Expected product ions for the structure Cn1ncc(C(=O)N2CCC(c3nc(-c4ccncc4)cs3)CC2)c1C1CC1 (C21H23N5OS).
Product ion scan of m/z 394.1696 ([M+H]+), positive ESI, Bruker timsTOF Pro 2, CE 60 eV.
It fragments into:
121.0765   1000 C7H9N2+; 94.0656   318 C6H8N+
149.0714   314 C8H9N2O+; 136.0220   249 C7H6NS+
80.0501   221 C5H6N+; 104.0500   196 C7H6N+
105.0457   192 C6H5N2+; 189.0488   179 C10H9N2S+
203.0641   152 C11H11N2S+; 201.0485   137 C11H9N2S+
229.0799   111 C13H13N2S+; 106.0529   106 C6H6N2+
213.0487   94 C12H9N2S+; 93.0578   91 C6H7N+
82.0659   90 C5H8N+; 214.0556   89 C12H10N2S+
200.0406   77 C11H8N2S+; 202.0556   70 C11H10N2S+
176.0404   64 C9H8N2S+; 175.0330   62 C9H7N2S+
